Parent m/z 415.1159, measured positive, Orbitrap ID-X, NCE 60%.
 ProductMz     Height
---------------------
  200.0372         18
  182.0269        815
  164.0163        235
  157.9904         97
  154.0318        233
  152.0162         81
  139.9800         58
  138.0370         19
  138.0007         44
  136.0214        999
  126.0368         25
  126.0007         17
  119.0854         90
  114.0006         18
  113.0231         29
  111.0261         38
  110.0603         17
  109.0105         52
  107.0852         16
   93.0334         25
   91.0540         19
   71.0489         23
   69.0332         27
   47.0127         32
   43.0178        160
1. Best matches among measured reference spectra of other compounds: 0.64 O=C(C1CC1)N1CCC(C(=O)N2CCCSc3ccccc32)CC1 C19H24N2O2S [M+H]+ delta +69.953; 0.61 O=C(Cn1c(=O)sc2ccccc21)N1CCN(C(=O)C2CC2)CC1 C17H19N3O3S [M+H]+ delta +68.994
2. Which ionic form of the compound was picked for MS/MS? [M+NH4]+
3. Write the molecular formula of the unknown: C17H19NO8S
4. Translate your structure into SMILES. C1(C(C)O)C(=O)N2C(C(=O)OCc3oc(=O)oc3C)=C(C3CCCO3)SC12
5. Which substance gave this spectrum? Faropenem daloxate
